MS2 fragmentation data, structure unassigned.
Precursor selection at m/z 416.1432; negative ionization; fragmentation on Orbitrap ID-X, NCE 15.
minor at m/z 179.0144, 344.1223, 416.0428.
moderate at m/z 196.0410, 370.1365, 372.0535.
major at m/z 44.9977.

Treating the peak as [M+HCOO]- leaves a neutral of 416.1432 - 44.9982 = 371.1450 Da.
formula_candidates=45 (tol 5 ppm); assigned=C20H19F2N3O2; error=+1.2 ppm; rdbe=12
Observed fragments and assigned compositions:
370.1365 C20H18F2N3O2-, loss of formic acid from the adduct (CH2O2)
344.1223 C18H16F2N3O2-, loss of C3H4O2
Identification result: 6-fluoro-N-[1-(2-fluorophenyl)-2-oxopyrrolidin-3-yl]-1,2,3,4-tetrahydroisoquinoline-2-carboxamide (C20H19F2N3O2) with SMILES O=C(NC1CCN(c2ccccc2F)C1=O)N1CCc2cc(F)ccc2C1.
